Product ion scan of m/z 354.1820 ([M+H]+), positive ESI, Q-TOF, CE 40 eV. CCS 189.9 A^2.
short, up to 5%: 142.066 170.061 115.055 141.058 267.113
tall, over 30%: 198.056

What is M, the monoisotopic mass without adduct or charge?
353.1739
Write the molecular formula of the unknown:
C20H23N3O3
Inferred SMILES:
C1(N2CCOCC2)CCN(C(=O)c2ccc(Oc3cccnc3)cc2)C1
Name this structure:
4-{1-[4-(pyridin-3-yloxy)benzoyl]pyrrolidin-3-yl}morpholine
